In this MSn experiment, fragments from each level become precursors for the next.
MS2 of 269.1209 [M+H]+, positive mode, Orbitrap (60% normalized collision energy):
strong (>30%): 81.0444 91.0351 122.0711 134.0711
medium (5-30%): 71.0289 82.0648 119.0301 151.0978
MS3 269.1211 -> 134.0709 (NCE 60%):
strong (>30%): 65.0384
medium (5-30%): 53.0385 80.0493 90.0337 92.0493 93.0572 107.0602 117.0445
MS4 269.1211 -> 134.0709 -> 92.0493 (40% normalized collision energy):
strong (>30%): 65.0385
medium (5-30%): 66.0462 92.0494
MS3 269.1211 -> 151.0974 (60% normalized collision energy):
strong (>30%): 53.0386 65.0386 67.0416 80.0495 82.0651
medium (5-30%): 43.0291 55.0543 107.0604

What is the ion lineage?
C12H15F2N4O+ -(C5H7F2NO)-> C7H8N3+ -(CH2N2)-> C6H6N+
C12H15F2N4O+ -(C5H4F2O)-> C7H11N4+
- Give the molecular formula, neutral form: C12H14F2N4O
- Proposed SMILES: Nc1ncc2c(n1)CCN(C(=O)C1CC1C(F)F)C2
